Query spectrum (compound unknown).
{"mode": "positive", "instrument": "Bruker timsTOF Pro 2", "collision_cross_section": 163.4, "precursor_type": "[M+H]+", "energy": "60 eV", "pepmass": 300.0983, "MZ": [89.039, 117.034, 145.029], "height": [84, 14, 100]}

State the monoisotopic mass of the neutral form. 299.0906
Ion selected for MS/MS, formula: C15H14N3O4+
Can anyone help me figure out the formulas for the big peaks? 145.029 C9H5O2+; 117.034 C8H5O+; 89.039 C7H5+
How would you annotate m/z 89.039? C7H5+
If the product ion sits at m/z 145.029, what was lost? C6H9N3O2
Give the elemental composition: C15H13N3O4
Equivalents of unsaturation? 11
What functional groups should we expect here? amide, benzene ring, morpholine, furan
Structure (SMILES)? c1cccc2c(C(=O)N3CCOCC3c3ncon3)coc12
